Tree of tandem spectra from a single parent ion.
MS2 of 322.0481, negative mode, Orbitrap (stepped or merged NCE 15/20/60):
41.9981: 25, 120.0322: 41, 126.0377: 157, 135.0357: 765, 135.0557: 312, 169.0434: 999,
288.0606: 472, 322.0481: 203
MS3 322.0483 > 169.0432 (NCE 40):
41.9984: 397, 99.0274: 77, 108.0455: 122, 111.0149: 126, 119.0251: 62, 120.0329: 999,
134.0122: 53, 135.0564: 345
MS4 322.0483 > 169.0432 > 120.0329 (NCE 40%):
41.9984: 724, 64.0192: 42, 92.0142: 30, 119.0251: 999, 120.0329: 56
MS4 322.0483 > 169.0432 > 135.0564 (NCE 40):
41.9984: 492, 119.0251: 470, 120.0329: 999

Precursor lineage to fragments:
C14H13FN3OS2- -(C7H4FNS)-> C7H9N2OS- -(H2S)-> C7H7N2O-
Q: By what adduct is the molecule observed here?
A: [M-H]-
Q: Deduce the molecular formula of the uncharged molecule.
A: C14H14FN3OS2
Q: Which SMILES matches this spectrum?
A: Cc1sc(NC(=S)Nc2ccc(F)cc2)c(C(N)=O)c1C
